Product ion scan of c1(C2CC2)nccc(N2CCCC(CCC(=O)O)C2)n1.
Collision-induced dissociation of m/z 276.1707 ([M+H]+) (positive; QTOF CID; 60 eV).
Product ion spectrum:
Peak m/z	Intensity
96.081	26
119.061	100
134.072	23
148.088	94
160.087	21
162.103	21
174.103	22
202.134	25
Collision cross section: 165.4
